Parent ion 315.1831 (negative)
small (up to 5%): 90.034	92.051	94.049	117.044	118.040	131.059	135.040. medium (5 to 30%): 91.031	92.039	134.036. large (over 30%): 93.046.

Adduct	[M-H]-
Formula	C17H24N4O2
Precursor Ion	C17H23N4O2-
Smiles	C=CCNC(=O)c1ccc(NC2CC(=O)N(C(C)(C)C)C2)nc1
Instrument	Bruker timsTOF Pro 2
Collision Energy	60 eV
Ccs	189.0
